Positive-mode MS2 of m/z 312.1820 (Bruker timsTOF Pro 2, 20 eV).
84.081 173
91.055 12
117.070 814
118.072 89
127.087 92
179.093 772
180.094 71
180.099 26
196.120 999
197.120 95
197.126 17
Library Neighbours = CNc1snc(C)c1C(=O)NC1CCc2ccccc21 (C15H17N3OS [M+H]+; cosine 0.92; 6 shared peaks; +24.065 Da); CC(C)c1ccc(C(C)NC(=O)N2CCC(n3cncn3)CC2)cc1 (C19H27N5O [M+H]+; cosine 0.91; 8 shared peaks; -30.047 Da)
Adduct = [M+H]+
Formula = C17H21N5O
Smiles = O=C(NC1CCc2ccccc21)N1CCC(n2cncn2)CC1
